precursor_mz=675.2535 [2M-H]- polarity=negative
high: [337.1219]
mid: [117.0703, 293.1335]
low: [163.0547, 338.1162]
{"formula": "C16H22N2O4S", "groups": "carboxylic acid, sulfonamide, benzene ring, pyrrolidine", "smiles": "CC1CCN(S(=O)(=O)N2CC(C(=O)O)C(c3ccccc3)C2)C1", "instrument": "Bruker timsTOF Pro 2", "collision_energy": "40 eV", "ccs": "248.4"}
